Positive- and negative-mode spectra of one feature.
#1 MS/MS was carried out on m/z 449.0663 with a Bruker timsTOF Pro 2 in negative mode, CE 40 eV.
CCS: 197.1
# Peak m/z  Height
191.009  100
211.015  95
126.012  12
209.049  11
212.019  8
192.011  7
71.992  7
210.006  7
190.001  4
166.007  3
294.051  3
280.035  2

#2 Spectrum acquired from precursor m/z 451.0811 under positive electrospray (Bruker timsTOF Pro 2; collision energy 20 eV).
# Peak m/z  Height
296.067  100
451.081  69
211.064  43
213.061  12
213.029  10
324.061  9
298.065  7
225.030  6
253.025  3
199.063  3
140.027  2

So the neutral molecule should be 450.0736 from 449.0663 as [M-H]-, 450.0738 from 451.0811 as [M+H]+.
Formula: C20H17ClF2N4O2S
Fragments: from the [M+H]+ precursor, 324.061 C14H12F2N3O2S+; 225.030 C10H7F2N2S+; 213.029 C9H7F2N2S+; 211.064 C10H12ClN2O+
Smiles: CN(CC(=O)Nc1nc(-c2cc(F)ccc2F)cs1)CC(=O)Nc1ccccc1Cl
